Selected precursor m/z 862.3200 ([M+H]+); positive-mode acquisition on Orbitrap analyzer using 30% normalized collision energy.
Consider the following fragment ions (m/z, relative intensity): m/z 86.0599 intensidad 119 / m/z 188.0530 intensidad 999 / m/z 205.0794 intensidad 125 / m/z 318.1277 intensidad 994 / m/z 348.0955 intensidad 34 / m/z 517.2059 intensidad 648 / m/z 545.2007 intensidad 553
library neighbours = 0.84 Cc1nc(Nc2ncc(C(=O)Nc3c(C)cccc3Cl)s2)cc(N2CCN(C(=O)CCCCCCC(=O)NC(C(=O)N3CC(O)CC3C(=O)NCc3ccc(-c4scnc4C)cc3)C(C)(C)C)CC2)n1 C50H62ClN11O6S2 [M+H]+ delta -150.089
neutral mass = 861.3132
formula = C43H46F3N7O7S
fragments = 545.2007 C27H28F3N4O5+; 517.2059 C26H28F3N4O4+; 348.0955 C17H13F3N3O2+
rdbe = 23
smiles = Cc1ncsc1-c1ccc(CNC(=O)C2CC(O)CN2C(=O)C(NC(=O)COCCOc2ccc(-c3cc(Nc4ccc(OC(F)(F)F)cc4)ncn3)cc2)C(C)(C)C)cc1
